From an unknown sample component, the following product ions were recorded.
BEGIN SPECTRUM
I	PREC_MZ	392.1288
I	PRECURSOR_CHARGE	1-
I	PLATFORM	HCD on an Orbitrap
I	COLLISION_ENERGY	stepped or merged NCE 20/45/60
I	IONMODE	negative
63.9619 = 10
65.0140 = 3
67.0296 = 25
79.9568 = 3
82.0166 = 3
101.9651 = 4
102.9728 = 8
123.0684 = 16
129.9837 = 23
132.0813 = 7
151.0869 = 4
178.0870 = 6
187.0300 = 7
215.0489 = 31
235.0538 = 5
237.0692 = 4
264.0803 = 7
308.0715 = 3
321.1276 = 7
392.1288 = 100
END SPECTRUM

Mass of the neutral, [M-H]- basis: 392.1288 + 1.0073 = 393.1361 Da
65 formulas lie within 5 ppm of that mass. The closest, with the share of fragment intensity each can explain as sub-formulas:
C18H23N3O5S +0.6 ppm, 100%
C11H23N9O3S2 -1.1 ppm, 100%
C15H24FN3O6S -2.3 ppm, 100%
Fragment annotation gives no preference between C18H23N3O5S and C11H23N9O3S2; C18H23N3O5S is the formula (+0.6 ppm, RDBE 9).
Here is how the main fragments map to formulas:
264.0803 C12H14N3O2S-, loss of C6H8O3
215.0489 C8H11N2O3S-, loss of C10H11NO2
132.0813 C9H10N-, loss of C9H12N2O5S
129.9837 C3H2N2O2S-, loss of C15H20NO3
123.0684 C7H9NO-, loss of C11H13N2O4S
67.0296 C3H3N2-, loss of C15H19NO5S
63.9619 O2S-, loss of C18H22N3O3
Correct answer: O=S(=O)(c1cnn(C2CCOCC2)c1)N(C)c1cccc(CCC(=O)O)c1 with formula C18H23N3O5S
